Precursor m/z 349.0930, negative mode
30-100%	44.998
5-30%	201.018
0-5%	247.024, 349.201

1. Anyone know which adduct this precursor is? [M+HCOO]-
2. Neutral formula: C16H16O6
3. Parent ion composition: C17H17O8-
4. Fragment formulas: 201.018 C11H5O4-
5. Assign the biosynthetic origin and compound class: Shikimates and Phenylpropanoids / Coumarins / Furocoumarins
6. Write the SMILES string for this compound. CC(C)(O)C(O)COc1c2ccoc2cc2oc(=O)ccc12
7. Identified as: Oxypeucedanin
8. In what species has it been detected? Prangos pabularia, Prangos latiloba, Prangos bucharica and 11 more
9. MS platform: Orbitrap ID-X
10. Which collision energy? NCE 20
